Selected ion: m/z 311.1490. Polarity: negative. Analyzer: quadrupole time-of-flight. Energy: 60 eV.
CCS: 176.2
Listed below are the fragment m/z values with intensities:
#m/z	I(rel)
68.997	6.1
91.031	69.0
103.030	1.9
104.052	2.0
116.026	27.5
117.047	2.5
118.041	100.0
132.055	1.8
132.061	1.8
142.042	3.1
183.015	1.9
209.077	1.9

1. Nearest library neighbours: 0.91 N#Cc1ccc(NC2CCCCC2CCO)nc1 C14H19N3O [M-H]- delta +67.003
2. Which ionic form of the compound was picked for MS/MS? [M-H]-
3. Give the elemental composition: C15H19F3N4
4. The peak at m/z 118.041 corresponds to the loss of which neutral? C9H14F3N
5. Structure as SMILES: FC(F)(F)CN1CCC(CCNc2ccc(C#N)cn2)CC1
6. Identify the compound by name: 6-({2-[1-(2,2,2-trifluoroethyl)piperidin-4-yl]ethyl}amino)pyridine-3-carbonitrile
